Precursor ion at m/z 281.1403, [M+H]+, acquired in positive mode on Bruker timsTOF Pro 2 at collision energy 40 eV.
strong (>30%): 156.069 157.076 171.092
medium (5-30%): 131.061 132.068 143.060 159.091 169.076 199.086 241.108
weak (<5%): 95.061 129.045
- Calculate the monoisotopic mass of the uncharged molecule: 280.1324
- Elemental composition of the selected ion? C16H17N4O+
- Peak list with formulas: 171.092 C11H11N2+; 157.076 C10H9N2+; 156.069 C10H8N2+
- Formula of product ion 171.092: C11H11N2+
- Precursor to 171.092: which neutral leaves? C5H6N2O
- Elemental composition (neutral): C16H16N4O
- rdbe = 11
- Which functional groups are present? benzene ring, imidazole
- 2D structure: c1ccc2c(c1)nc(C1CC1)n2Cc1nc(C2CC2)no1
- Common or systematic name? 2-cyclopropyl-1-[(3-cyclopropyl-1,2,4-oxadiazol-5-yl)methyl]-1H-1,3-benzodiazole
